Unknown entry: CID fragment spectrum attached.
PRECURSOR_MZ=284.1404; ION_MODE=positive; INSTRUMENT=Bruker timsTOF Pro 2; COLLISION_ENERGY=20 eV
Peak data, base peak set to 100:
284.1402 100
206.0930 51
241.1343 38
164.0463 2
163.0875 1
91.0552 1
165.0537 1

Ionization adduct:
[M+H]+
Molecular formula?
C16H17N3O2
Identify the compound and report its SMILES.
C=CCN1CC2=C(C1=O)C(c1ccccc1)NC(=O)N2C
